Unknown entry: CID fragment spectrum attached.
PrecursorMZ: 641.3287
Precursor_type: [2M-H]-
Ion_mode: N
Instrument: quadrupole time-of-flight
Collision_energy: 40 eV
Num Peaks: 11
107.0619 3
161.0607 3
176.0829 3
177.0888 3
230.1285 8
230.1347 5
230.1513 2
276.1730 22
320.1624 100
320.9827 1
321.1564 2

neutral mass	321.1689
precursor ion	C32H45N6O8-
fragments	320.1624 C16H22N3O4-; 276.1730 C15H22N3O2-; 230.1285 C13H16N3O-; 176.0829 C9H10N3O-
formula	C16H23N3O4
rdbe	7
groups	carboxylic acid, amide, pyrazole
name	1-(5-cyclopropyl-1H-pyrazole-3-amido)-3-ethoxy-2,2-dimethylcyclobutane-1-carboxylic acid
smiles	O=C(NC1(C(=O)O)CC(OCC)C1(C)C)c1cc(C2CC2)[nH]n1
